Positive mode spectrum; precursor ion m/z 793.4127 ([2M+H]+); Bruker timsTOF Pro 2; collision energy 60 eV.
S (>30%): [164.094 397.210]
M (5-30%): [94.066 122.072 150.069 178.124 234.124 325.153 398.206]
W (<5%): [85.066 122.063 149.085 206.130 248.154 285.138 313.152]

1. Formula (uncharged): C19H24N8O2
2. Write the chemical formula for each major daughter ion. 397.210 C19H25N8O2+; 325.153 C15H17N8O+; 164.094 C7H10N5+
3. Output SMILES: CCNc1cnc(-c2noc(C3CCc4nnn(C5CCOCC5)c4C3)n2)cn1
